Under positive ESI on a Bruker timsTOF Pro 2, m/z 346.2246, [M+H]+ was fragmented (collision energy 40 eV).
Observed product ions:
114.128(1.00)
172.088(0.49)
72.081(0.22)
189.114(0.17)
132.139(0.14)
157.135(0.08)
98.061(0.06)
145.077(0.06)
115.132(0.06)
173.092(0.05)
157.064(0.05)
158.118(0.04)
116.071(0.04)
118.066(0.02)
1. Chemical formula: C18H27N5O2
2. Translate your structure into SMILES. CC(NC(=O)N(CC(C)(C)O)C(C)C)c1cccc(-n2cncn2)c1
